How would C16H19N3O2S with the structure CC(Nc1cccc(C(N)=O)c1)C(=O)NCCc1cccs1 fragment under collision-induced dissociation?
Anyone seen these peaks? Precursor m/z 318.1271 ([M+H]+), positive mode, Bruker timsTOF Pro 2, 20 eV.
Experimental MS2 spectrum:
pk 111.027 9 C6H7S+; pk 128.053 12 C6H10NS+; pk 163.087 100 C9H11N2O+; pk 164.071 30; pk 191.082 28 C10H11N2O2+; pk 256.079 12 C15H14NOS+; pk 273.106 18 C15H17N2OS+; pk 301.101 24 C16H17N2O2S+
